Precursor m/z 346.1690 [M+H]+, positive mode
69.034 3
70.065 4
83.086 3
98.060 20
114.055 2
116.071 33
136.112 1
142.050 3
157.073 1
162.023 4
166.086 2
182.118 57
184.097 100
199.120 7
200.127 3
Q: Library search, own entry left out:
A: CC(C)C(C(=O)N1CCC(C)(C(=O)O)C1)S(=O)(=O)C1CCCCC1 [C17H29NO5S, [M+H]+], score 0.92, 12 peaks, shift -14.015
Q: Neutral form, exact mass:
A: 345.1610
Q: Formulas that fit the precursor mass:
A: C15H25FN3O3P (-0.1 ppm), C16H27NO5S (+2.1 ppm), C17H20FN5O2 (+4.7 ppm); 48 CHNOPSFCl formulas within 10 ppm
Q: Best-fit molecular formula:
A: C16H27NO5S
Q: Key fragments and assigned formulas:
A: 184.097 C9H14NO3+; 182.118 C10H16NO2+; 116.071 C5H10NO2+
Q: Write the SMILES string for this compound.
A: CC(C)C(C(=O)N1CCC(C(=O)O)C1)S(=O)(=O)C1CCCCC1
Q: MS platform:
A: Bruker timsTOF Pro 2
Q: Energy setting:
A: 40 eV
Q: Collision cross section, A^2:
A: 175.2
